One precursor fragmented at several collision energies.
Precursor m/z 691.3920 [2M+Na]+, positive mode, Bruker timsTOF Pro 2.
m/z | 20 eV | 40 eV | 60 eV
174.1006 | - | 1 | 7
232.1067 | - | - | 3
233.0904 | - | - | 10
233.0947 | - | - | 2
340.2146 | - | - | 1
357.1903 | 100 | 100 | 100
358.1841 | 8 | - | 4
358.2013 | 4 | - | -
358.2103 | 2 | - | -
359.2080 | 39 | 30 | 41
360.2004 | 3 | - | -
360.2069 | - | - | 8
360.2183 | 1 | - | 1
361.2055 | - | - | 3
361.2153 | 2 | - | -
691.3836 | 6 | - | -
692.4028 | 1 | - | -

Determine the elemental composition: C17H26N4O3
Inferred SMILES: CC1Cc2c(C(=O)N(C)C3(C(N)=O)CCCC3)nn(C)c2C(C)O1
